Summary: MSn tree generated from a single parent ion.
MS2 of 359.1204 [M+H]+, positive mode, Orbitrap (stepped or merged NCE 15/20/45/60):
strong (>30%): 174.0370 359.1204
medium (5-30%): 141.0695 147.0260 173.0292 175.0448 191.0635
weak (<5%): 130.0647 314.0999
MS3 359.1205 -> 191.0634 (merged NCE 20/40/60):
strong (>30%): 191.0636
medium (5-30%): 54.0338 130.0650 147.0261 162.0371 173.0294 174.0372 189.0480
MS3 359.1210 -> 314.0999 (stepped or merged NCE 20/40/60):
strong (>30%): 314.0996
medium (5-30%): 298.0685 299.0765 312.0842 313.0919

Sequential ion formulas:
C22H19N2OS+ -(C12H8O)-> C10H11N2S+
C22H19N2OS+ -(CH3NO)-> C21H16NS+
Q: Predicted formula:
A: C22H18N2OS
Q: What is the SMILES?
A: O=C(Cc1cccc2ccccc12)NCc1cncc(-c2ccsc2)c1
